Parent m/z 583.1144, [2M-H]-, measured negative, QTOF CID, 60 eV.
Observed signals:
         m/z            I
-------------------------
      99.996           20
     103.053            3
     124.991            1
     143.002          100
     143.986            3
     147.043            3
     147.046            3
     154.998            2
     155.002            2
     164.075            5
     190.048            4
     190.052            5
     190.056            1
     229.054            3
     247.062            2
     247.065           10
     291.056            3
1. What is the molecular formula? C14H13ClN2O3
2. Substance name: (2R)-2-[(4-chloro-1H-pyrrol-2-yl)formamido]-3-phenylpropanoic acid
3. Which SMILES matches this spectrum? O=C(NC(Cc1ccccc1)C(=O)O)c1cc(Cl)c[nH]1
